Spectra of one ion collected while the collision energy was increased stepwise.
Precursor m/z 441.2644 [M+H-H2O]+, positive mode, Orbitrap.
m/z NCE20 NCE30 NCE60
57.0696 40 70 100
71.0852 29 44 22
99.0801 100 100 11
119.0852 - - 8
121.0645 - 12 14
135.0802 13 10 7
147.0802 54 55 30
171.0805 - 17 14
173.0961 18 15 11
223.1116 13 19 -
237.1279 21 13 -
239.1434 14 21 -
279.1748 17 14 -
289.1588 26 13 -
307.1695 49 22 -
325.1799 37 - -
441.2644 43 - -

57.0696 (C4H9+) becomes the base peak at high energy, while 99.0801 (C6H11O+) holds that role at low energy.
{"formula": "C27H38O6", "class": "Pregnane steroids", "smiles": "CC(C)(C)CC(=O)OCC(=O)C1(O)CCC2C3CCC4=CC(=O)C=CC4(C)C3C(O)CC21C", "name": "prednisolone tebutate"}
